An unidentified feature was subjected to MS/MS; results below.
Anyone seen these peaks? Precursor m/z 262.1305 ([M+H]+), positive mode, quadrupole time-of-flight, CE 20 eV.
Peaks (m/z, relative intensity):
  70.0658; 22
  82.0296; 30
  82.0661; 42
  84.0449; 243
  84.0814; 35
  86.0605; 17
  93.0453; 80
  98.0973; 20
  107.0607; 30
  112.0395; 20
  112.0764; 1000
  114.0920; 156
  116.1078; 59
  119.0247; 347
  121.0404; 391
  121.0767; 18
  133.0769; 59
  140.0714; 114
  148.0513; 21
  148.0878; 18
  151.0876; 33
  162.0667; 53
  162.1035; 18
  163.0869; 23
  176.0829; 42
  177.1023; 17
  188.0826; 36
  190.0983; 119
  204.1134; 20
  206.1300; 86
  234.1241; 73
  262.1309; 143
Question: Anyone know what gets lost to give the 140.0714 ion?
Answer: C5H6N4
Question: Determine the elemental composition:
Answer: C12H15N5O2
Question: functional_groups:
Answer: amide; pyridine
Question: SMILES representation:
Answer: CC1CN(C(=O)c2ccc3nnnn3c2)CCCO1
